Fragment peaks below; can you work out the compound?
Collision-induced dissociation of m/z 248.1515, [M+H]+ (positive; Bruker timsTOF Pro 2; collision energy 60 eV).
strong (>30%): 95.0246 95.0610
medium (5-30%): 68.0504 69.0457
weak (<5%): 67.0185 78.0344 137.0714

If [M+H]+ is correct, the neutral compound is 248.1515 - 1.0073 = 247.1442 Da.
Note: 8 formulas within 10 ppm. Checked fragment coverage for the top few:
C9H18FN5O2 -0.9 ppm, 99%
C10H22N3O2P -3.0 ppm, 38%
C12H17N5O +3.7 ppm, 100%
C11H22ClN3O -3.7 ppm, 9%
C9H21N5OS -9.9 ppm, 38%
Fragment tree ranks C12H17N5O first (+3.7 ppm, RDBE 7).
Explaining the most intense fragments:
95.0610 C5H7N2+, loss of C7H11N3O
95.0246 C4H3N2O+, loss of C8H15N3
69.0457 C3H5N2+, loss of C9H13N3O
Structural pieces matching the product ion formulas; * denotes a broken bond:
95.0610 *C(C)c1cc[nH]n1
95.0246 *C(=O)c1ccn(*)n1
69.0457 *c1cc[nH]n1
The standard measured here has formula C12H17N5O and structure CC(NC(=O)c1ccn(C(C)C)n1)c1cc[nH]n1.
